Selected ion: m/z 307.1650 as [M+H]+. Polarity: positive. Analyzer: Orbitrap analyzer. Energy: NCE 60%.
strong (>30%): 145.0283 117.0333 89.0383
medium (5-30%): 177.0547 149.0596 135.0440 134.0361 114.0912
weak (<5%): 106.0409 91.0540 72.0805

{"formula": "C16H22N2O4", "smiles": "COc1cc(C=CC(=O)NCCCCNC(C)=O)ccc1O", "name": "(E)-N-(4-acetamidobutyl)-3-(4-hydroxy-3-methoxyphenyl)prop-2-enamide"}
